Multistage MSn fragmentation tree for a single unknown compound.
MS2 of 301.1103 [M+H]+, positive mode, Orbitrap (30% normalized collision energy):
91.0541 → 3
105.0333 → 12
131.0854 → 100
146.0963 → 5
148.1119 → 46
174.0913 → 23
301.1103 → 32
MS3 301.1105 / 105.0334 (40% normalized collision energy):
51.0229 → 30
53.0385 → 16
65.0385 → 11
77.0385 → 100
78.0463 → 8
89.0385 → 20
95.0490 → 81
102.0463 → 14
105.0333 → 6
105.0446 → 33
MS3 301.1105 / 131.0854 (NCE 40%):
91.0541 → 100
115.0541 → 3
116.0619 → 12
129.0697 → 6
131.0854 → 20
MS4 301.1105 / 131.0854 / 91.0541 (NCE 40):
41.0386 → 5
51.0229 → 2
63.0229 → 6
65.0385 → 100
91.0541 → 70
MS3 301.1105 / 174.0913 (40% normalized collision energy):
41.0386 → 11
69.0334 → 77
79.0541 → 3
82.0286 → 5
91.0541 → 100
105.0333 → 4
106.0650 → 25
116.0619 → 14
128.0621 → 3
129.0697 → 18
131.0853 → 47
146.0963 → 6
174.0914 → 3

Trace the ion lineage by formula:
C17H18ClN2O+, minus C10H13ClN2 gives C7H5O+
C17H18ClN2O+, minus C7H7ClN2O gives C10H11+, minus C3H4 gives C7H7+
C17H18ClN2O+, minus C6H6ClN gives C11H12NO+
1. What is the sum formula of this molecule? C17H17ClN2O
2. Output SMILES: O=C(Nc1ccc(Cl)cc1)N1CCC(c2ccccc2)C1
